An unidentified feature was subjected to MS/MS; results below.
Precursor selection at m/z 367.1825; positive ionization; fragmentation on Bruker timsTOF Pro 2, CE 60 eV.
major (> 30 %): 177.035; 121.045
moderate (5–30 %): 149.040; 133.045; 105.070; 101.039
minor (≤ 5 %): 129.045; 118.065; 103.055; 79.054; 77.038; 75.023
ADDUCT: [M+H]+
FORMULA: C22H23FN2O2
SMILES: Cc1c(C(=O)NCc2ccccc2CN2CCCC2)oc2ccc(F)cc12
